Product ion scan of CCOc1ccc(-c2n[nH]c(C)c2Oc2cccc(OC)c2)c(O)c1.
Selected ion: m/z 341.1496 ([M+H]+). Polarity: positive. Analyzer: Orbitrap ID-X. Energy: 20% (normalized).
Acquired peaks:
{"ions": {"341.1496": 100.0,"218.1047": 8.1,"57.0696": 4.0}}
